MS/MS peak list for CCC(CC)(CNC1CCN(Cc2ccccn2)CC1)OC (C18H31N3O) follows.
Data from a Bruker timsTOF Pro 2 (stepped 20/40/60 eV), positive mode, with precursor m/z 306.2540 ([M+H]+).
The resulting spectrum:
strong (>30%): 92.051 [C6H6N+] 175.124 [C11H15N2+] 306.255 [C18H32N3O+]
medium (5-30%): 121.077 [C7H9N2+] 135.093 [C8H11N2+] 140.144 [C9H18N+] 147.093 [C9H11N2+] 274.229 [C17H28N3+]
